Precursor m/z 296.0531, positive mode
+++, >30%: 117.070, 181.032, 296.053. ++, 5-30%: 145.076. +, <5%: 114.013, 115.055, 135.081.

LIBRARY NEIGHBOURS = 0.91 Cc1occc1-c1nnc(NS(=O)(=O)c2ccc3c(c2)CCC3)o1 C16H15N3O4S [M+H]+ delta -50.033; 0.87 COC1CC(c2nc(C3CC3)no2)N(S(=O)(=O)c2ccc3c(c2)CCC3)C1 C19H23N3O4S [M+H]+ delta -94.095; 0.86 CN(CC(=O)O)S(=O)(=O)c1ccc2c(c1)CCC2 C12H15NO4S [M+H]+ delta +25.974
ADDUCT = [M+H]+
CANDIDATE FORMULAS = C12H5N7O3 (+1.5 ppm), C9H11F6NOS (-2.5 ppm), C12H13N3O2S2 (+3.1 ppm), C8H9F3N5O2P (+4.2 ppm), C10H15FNO4PS (+5.0 ppm); 57 CHNOPSFCl formulas within 10 ppm
FORMULA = C12H13N3O2S2
FRAGMENTS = 181.032 C9H9O2S+, 117.070 C9H9+, 114.013 C3H4N3S+
GROUPS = sulfonamide; benzene ring
SMILES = CN(c1nncs1)S(=O)(=O)c1ccc2c(c1)CCC2
INSTRUMENT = Bruker timsTOF Pro 2
COLLISION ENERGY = 20 eV
CCS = 163.0
